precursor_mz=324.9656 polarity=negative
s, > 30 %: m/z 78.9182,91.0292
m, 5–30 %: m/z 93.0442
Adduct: [M-H]-
Formula: C12H11BrN2O2S
Fragments: 93.0442 C5H5N2-, 91.0292 C5H3N2-, 78.9182 Br-
Diagnostic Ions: 78.9182 = bromide
Groups: sulfonamide; benzene ring; pyridine; aryl bromide
Smiles: Cc1cccc(S(=O)(=O)Nc2ccccn2)c1Br
Instrument: Bruker timsTOF Pro 2
Collision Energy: 60 eV
Ccs: 262.7
